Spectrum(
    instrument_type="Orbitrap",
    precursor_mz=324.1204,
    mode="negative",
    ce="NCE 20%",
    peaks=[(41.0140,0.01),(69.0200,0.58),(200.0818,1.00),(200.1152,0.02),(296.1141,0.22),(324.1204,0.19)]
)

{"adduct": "[M-H]-", "neutral_mass": "325.1287", "candidate_formulas": "C15H23N3OS2 (-1.8 ppm), C23H16FN (+3.1 ppm), C15H15N7O2 (-3.2 ppm), C13H24ClNO6 (-4.7 ppm); 24 CHNOPSFCl formulas within 5 ppm", "formula": "C15H15N7O2", "fragments": "69.0200 CHN4-", "groups": "amide; ketone; benzene ring; imidazole", "smiles": "Cn1ccnc1C(=O)c1ccc(NC(=O)CCn2cnnn2)cc1"}
